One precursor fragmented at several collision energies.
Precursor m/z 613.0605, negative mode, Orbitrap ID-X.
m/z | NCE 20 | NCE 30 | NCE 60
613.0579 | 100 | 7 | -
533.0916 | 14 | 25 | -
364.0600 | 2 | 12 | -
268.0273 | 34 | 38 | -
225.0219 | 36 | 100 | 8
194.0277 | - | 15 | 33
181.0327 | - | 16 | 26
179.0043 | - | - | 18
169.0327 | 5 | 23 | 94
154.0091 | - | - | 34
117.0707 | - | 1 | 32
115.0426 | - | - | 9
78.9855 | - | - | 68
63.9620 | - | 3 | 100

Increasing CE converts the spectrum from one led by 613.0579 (C29H23Cl2N2O7S-) to one led by 63.9620 (O2S-).
State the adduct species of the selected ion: [M-H]-. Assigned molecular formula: C29H24Cl2N2O7S. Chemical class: Organic acids and derivatives > Carboxylic acids and derivatives > Amino acids, peptides, and analogues. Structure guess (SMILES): c1ccc(CC(NC(=O)c2c(Cl)cc3c(c2Cl)CCN(C(=O)c2ccc4ccoc4c2)C3)C(=O)O)cc1S(C)(=O)=O. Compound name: Lifitegrast.
